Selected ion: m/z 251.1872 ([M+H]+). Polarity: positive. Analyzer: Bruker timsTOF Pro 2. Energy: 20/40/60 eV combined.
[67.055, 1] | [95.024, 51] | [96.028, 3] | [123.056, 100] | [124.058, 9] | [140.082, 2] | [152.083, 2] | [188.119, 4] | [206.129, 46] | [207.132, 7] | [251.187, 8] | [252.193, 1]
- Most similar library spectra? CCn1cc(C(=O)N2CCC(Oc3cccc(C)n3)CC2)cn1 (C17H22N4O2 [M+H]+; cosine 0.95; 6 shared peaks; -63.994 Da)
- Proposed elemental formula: C13H22N4O
- Label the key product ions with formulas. 206.129 C11H16N3O+, 188.119 C11H14N3+, 123.056 C6H7N2O+, 95.024 C4H3N2O+
- What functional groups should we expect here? amide, tertiary amine, pyrazole
- Enter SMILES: CCn1ccc(C(=O)NCC(C2CC2)N(C)C)n1
